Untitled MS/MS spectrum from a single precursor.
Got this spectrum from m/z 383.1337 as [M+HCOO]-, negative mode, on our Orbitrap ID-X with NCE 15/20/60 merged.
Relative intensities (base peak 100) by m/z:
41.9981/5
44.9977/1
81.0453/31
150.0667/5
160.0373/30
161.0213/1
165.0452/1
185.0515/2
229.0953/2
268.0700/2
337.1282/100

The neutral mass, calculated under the [M+HCOO]- assumption, is 383.1337 - 44.9982 = 338.1355 Da.
Only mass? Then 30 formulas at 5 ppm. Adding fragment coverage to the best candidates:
C16H17F3N4O +0.2 ppm, 100%
C14H14N10O +0.9 ppm, 99%
C13H24ClFN4OS +3.4 ppm, 100%
C12H24FN4O2PS +3.9 ppm, 100%
C13H18N6O5 +4.8 ppm, 99%
Candidate C16H17F3N4O preferred (+0.2 ppm, RDBE 9); candidates such as C13H24ClFN4OS achieve the same coverage only with more heteroatom kinds.
Identify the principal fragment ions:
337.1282 C16H16F3N4O-, loss of formic acid from the adduct (CH2O2)
160.0373 C7H5F3N-, loss of C10H13N3O3
150.0667 C7H8N3O-, loss of C10H10F3NO2
81.0453 C4H5N2-, loss of C13H13F3N2O3
41.9981 CNO-, loss of C16H18F3N3O2; cyanate
Substructure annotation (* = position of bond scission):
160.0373 *N(*)c1cccc(C(F)(F)F)c1
81.0453 *c1cnc(C)[nH]1
Record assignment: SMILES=Cc1ncc(C(=O)N2CCN(c3cccc(C(F)(F)F)c3)CC2)[nH]1; formula=C16H17F3N4O
